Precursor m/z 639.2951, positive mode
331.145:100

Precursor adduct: [2M+Na]+
Give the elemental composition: C16H21FN2O3
Report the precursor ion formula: C32H42F2N4NaO6+
Instrument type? Bruker timsTOF Pro 2
Which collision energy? 60 eV
Collision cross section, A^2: 241.1
